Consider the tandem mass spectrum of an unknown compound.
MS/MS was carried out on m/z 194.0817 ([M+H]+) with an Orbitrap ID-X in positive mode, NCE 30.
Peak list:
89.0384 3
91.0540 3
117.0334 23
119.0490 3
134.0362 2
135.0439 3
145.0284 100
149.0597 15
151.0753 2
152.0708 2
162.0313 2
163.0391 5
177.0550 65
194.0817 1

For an [M+H]+ ion, the uncharged species has mass 194.0817 - 1.0073 = 193.0744 Da.
Filtering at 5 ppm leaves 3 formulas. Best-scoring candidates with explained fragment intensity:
C10H11NO3 +2.7 ppm, 56%
C7H12FNO4 -3.2 ppm, 0%
C8H13F2NS +3.9 ppm, 31%
Only C10H11NO3 explains m/z 117.0334, assigning it to C8H5O+; C8H13F2NS does not.
The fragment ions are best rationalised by C10H11NO3 (delta +2.7 ppm, RDBE 6).
Going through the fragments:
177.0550 C10H9O3+, loss of ammonia (H3N); feruloyl acylium
163.0391 C9H7O3+, loss of CH5N; caffeoyl acylium
149.0597 C9H9O2+, loss of formamide (or NH3 + CO) (CH3NO)
145.0284 C9H5O2+, loss of CH7NO
135.0439 C8H7O2+, loss of C2H5NO
119.0490 C8H7O+, loss of C2H5NO2
117.0334 C8H5O+, loss of C2H7NO2
89.0384 C7H5+, loss of C3H7NO3
Which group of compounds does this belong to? Cinnamic acids and derivatives / Hydroxycinnamic acids and derivatives
Which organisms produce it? Hypecoum imberbe
Assigned: Ferulamide / C10H11NO3 / c1(OC)cc(C=CC(N)=O)ccc1O
